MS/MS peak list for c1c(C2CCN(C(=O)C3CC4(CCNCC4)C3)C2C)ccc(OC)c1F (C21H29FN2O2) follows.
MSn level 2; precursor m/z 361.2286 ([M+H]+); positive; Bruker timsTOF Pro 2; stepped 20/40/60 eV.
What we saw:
  95.0859:22
  107.0860:4
  139.0557:10
  151.0556:4
  152.1073:17
  163.0556:3
  165.0712:4
  178.0788:5
  179.0856:4
  193.1015:23
  194.1007:5
  208.1135:6
  210.1292:9
  236.1086:6
  332.2024:41
  361.2294:100
